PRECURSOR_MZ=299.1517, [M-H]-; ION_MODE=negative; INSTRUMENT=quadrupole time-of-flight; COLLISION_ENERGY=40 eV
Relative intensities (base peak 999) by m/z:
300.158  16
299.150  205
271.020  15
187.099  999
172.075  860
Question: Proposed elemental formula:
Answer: C16H20N4O2
Question: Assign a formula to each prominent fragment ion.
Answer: 187.099 C10H11N4-, 172.075 C11H10NO-
Question: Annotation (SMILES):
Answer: Cc1nnc(-c2cccc(NC(=O)COCC3CC3)c2)n1C
